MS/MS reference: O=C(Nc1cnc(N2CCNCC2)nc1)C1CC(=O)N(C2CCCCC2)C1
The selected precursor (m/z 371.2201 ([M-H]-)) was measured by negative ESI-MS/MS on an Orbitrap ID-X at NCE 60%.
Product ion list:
| m/z | rel. int. | ion |
|---|---|---|
| 41.9981 | 10 | CNO- |
| 108.0436 | 24 | C4H4N4- |
| 121.0515 | 7 | C5H5N4- |
| 134.0592 | 31 | C6H6N4- |
| 152.1074 | 53 | C9H14NO- |
| 163.0982 | 7 | C8H11N4- |
| 178.1091 | 90 | C8H12N5- |
| 180.1023 | 27 | C10H14NO2- |
| 232.1197 | 100 | C11H14N5O- |
| 260.1145 | 46 | C12H14N5O2- |
| 267.0876 | 5 | C14H11N4O2- |
